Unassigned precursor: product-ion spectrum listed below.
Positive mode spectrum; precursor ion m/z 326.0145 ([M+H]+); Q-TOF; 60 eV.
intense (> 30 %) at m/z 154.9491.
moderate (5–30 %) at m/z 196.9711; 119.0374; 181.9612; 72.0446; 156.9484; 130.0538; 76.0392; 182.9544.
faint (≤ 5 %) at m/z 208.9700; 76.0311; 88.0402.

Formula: C12H12BrN3O3
Smiles: O=C(CO)NCCc1nc(-c2cccc(Br)c2)no1
